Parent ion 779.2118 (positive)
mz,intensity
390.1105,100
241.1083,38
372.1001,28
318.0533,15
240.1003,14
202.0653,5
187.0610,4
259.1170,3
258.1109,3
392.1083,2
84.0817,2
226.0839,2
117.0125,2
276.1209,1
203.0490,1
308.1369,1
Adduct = [2M+H]+
Neutral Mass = 389.1021
Formula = C16H18F3N3O3S
Smiles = CC1(C)CN(S(=O)(=O)c2c[nH]cn2)CC(c2cccc(C(F)(F)F)c2)O1
Name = 4-(1H-imidazole-4-sulfonyl)-2,2-dimethyl-6-[3-(trifluoromethyl)phenyl]morpholine
Instrument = Bruker timsTOF Pro 2
Collision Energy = stepped 20/40/60 eV
Ccs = 244.0
